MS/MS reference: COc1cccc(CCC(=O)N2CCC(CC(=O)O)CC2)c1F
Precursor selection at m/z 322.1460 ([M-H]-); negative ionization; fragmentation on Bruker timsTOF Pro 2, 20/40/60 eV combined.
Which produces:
# m/z|intensidad|asignación
125.041|3|C7H6FO-
142.088|29|C7H12NO2-
145.030|8|C9H5O2-
160.041|9|C9H6NO2-
160.052|3|C10H8O2-
161.048|6|C9H7NO2-
176.072|7|
258.150|3|C16H20NO2-
290.120|28|C16H17FNO3-
322.146|100|C17H21FNO4-
Collision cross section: 169.9
